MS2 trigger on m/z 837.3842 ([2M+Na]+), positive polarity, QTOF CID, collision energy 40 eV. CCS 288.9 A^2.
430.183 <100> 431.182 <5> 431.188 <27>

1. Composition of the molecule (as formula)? C22H25N5O3
